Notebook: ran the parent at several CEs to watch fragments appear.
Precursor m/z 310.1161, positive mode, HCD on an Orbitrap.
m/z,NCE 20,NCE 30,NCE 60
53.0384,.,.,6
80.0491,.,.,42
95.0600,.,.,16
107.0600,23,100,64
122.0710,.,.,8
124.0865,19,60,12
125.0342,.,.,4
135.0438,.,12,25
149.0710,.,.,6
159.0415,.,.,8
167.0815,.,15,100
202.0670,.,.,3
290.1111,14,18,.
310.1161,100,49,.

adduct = [M+H]+
fragments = 290.1111 C15H14F2N3O+; 124.0865 C6H10N3+; 107.0600 C6H7N2+; 95.0600 C5H7N2+; 80.0491 C5H6N+
formula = C15H14F3N3O
smiles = O=C(Cc1cccc(C(F)(F)F)c1)N1CCc2nc[nH]c2C1
name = 1-{1H,4H,5H,6H,7H-IMIDAZO[4,5-C]PYRIDIN-5-YL}-2-[3-(TRIFLUOROMETHYL)PHENYL]ETHAN-1-ONE
